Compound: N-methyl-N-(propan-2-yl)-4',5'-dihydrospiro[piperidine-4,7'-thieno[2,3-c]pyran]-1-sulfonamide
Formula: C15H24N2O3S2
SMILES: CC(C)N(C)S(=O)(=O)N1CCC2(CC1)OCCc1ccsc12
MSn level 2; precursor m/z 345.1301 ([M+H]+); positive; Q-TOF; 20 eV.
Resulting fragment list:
Tall (above 30% of base peak)	165.0699 / 175.0583 [C11H11S+] / 190.0693 [C11H12NS+] / 272.0420 [C11H14NO3S2+] / 345.1315 [C15H25N2O3S2+]
Medium (5-30%)	111.0265 [C6H7S+] / 123.0227 / 163.0582 [C10H11S+] / 181.0688 [C10H13OS+] / 192.0848 [C11H14NS+] / 193.0710 / 208.0803 [C11H14NOS+] / 254.0309 [C11H12NO2S2+] / 285.0738 [C12H17N2O2S2+] / 327.1206 [C15H23N2O2S2+]
Short (below 5%)	136.0428 [C4H10NO2S+] / 137.0421 [C8H9S+] / 149.0421 [C9H9S+] / 153.0720 [C9H13S+] / 303.0840 [C12H19N2O3S2+]
